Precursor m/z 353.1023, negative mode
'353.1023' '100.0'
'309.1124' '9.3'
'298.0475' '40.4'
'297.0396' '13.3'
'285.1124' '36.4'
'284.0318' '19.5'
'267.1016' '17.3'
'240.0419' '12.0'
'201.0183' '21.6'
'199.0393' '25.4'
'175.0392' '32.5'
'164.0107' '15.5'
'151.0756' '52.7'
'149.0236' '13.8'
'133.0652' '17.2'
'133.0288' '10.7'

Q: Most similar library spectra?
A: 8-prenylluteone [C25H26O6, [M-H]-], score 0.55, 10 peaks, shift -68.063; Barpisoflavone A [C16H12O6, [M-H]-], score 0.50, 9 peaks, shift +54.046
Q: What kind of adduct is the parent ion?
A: [M-H]-
Q: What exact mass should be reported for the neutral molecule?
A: 354.1103
Q: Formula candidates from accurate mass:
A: C12H22N2O8S (-0.3 ppm), C20H18O6 (-2.2 ppm), C12H20ClFN4O5 (-3.0 ppm); 52 CHNOPSFCl formulas within 5 ppm
Q: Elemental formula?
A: C20H18O6
Q: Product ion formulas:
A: 298.0475 C16H10O6-; 284.0318 C15H8O6-; 199.0393 C12H7O3-; 175.0392 C10H7O3-; 149.0236 C8H5O3-
Q: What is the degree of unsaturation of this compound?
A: 12
Q: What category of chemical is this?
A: Phenylpropanoids and polyketides / Isoflavonoids
Q: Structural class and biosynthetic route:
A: Shikimates and Phenylpropanoids / Isoflavonoids
Q: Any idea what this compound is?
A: 2,3-Dehydrokievitone
Q: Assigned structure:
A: CC(C)=CCc1c(O)cc(O)c2c(=O)c(-c3ccc(O)cc3O)coc12
Q: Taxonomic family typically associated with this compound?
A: Fabaceae
Q: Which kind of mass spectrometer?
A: Orbitrap ID-X
Q: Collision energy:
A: NCE 45%
